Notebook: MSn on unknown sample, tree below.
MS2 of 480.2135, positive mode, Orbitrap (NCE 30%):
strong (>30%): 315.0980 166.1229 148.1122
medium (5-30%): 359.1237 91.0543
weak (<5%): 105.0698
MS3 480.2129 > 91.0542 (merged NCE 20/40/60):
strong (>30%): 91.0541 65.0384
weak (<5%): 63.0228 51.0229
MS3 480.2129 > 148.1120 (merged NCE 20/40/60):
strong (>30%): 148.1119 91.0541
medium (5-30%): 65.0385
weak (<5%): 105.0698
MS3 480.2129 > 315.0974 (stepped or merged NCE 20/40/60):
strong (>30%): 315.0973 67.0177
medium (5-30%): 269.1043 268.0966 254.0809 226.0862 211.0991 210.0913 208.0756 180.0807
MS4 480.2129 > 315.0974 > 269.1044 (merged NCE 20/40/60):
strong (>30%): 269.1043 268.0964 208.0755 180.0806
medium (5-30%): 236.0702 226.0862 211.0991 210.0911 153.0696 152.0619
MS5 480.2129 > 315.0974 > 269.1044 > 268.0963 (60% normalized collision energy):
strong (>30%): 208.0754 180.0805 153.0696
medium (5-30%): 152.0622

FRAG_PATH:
C26H30N3O6+ -(C19H23N3O6)-> C7H7+
C26H30N3O6+ -(C16H16N2O6)-> C10H14N+
C26H30N3O6+ -(C10H15NO)-> C16H15N2O5+ -(NO2)-> C16H15NO3+ -(H)-> C16H14NO3+
{"adduct": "[M+H]+", "formula": "C26H29N3O6", "class": "Hydropyridines", "name": "Nicardipine", "smiles": "COC(=O)C1=C(C)NC(C)=C(C(=O)OCCN(C)Cc2ccccc2)C1c1cccc([N+](=O)[O-])c1"}
